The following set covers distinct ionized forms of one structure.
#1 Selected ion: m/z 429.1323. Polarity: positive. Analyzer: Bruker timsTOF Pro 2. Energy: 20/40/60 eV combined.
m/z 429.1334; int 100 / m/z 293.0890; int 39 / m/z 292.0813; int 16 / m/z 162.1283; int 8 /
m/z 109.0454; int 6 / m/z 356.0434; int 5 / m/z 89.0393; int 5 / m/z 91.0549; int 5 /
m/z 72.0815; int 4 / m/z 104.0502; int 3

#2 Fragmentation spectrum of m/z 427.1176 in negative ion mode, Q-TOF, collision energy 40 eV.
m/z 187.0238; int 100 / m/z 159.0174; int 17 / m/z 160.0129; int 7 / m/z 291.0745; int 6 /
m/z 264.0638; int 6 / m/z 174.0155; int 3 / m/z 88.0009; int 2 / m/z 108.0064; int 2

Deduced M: 428.1250 from 429.1323 as [M+H]+; 428.1249 from 427.1176 as [M-H]-.
Question: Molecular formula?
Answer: C17H19F3N6O2S
Question: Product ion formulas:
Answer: from the [M+H]+ precursor, 356.0434 C13H9F3N5O2S+; 292.0813 C13H9F3N5+; 72.0815 C4H10N+
Question: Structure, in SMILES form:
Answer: CCN(CC)S(=O)(=O)c1ccc(CNc2ccc3nnc(C(F)(F)F)n3n2)cc1
